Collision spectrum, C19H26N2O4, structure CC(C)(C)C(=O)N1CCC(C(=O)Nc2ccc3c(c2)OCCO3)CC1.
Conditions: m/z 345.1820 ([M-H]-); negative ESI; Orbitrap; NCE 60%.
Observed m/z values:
41.998, 16 <CNO->; 94.030, 9 <C5H4NO->; 100.077, 72 <C5H10NO->; 120.046, 7 <C7H6NO->; 121.017, 12 <C6H3NO2->; 122.025, 67 <C6H4NO2->; 149.012, 100 <C7H3NO3->; 168.139, 9 <C10H18NO->; 225.066, 9 <C13H9N2O2->; 317.151, 28 <C17H21N2O4->
